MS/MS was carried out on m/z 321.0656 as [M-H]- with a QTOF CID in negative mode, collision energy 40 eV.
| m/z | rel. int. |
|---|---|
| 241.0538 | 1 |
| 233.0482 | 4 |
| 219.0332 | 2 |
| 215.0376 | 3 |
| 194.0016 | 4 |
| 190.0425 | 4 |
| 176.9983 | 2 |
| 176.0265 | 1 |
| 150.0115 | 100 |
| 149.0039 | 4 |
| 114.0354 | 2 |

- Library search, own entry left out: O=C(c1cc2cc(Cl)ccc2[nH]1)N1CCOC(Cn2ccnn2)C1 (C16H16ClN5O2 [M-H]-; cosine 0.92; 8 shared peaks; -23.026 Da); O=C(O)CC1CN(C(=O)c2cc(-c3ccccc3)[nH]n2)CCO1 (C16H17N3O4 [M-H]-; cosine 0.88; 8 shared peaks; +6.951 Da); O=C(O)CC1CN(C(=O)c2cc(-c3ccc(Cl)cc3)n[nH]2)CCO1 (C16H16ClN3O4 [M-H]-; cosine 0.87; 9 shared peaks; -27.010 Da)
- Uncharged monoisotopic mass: 322.0720
- Best-fit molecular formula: C15H15ClN2O4
- Structure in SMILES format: O=C(O)CC1CN(C(=O)c2cc3cc(Cl)ccc3[nH]2)CCO1
